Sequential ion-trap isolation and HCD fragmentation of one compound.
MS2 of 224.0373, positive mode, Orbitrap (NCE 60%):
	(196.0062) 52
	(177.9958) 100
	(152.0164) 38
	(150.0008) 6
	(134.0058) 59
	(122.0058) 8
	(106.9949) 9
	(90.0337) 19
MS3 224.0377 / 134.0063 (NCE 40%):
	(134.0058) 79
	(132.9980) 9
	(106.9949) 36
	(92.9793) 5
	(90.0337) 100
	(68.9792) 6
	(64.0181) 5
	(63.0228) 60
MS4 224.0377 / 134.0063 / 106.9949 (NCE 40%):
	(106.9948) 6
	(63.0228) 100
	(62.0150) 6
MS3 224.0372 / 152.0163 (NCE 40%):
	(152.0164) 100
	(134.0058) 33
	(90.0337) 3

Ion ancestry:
C10H10NO3S+, minus C3H6O3 gives C7H4NS+, minus CHN gives C6H3S+
C10H10NO3S+, minus C3H4O2 gives C7H6NOS+
1. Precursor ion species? [M+H]+
2. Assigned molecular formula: C10H9NO3S
3. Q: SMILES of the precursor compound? c1(C(=O)O)cc2c(OCC)ccnc2s1
